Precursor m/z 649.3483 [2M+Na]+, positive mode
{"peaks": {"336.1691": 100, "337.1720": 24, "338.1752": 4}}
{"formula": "C18H23N3O2", "fragments": "336.1691 C18H23N3NaO2+", "instrument": "Bruker timsTOF Pro 2", "collision_energy": "40 eV", "ccs": "251.3"}
